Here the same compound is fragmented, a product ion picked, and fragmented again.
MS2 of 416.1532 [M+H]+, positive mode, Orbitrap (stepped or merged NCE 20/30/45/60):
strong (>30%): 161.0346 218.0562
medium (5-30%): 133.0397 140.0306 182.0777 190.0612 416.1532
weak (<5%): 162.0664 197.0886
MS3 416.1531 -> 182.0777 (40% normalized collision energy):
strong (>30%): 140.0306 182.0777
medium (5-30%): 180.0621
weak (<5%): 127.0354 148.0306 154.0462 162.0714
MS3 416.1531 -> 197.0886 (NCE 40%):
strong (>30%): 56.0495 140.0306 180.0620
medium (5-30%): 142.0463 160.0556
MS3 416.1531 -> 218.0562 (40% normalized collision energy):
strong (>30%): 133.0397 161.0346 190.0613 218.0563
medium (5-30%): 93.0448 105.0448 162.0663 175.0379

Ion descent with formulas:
C20H20F2N5O3+ -(C10H10N4O3)-> C10H10F2N+
C20H20F2N5O3+ -(C10H9N3O3)-> C10H11F2N2+
C20H20F2N5O3+ -(C10H12F2N2)-> C10H8N3O3+
- Formula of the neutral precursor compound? C20H19F2N5O3
- Predicted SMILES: C1CN(c2ccc(F)cc2F)CC1NC(=O)c1cnc2c(c1)c(=O)n(C)c(=O)n2C
